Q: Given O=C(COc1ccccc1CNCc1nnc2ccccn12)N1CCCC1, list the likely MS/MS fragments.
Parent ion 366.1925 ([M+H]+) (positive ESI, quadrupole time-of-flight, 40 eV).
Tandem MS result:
intermediate [5–30 %] | 70.0658, 84.0814, 91.0544, 132.0559
dominant [> 30 %] | 112.0761, 121.0651, 190.1230, 218.1182
